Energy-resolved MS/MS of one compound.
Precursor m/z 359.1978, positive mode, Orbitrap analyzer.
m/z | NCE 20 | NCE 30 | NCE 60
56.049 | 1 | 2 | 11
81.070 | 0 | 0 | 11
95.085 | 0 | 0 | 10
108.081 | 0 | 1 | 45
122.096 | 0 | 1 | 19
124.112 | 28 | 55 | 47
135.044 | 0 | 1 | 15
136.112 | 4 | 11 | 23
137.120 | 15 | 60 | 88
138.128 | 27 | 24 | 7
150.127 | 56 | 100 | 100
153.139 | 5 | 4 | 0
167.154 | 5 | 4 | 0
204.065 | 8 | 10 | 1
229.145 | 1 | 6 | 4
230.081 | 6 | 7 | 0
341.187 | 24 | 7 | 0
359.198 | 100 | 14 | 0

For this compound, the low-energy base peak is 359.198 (C20H27N2O4+) and the high-energy base peak is 150.127 (C10H16N+).
{"adduct": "[M+H]+", "fragments": "341.187 C20H25N2O3+, 204.065 C11H10NO3+, 150.127 C10H16N+, 138.128 C9H16N+, 137.120 C9H15N+, 136.112 C9H14N+, 135.044 C8H7O2+, 124.112 C8H14N+", "formula": "C20H26N2O4", "smiles": "N1(C2CN(C(=O)C(C)Oc3ccc4c(c3)OCO4)C2)CC2CCCC2C1"}
